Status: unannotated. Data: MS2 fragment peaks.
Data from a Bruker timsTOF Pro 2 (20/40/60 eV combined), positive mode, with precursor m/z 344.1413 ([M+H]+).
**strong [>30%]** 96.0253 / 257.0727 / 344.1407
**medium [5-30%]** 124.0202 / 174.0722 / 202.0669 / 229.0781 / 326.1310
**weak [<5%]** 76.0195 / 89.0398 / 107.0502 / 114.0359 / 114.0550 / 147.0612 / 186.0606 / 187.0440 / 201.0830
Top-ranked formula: C18H18FN3O3. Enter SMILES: Cc1ccc(NC(=O)c2ccc(F)cn2)cc1C(=O)N1CCOCC1.
